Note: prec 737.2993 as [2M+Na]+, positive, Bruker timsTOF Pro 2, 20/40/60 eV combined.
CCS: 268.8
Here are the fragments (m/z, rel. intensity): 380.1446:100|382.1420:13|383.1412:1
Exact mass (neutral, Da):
357.1545
Candidate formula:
C16H27N3O2S2
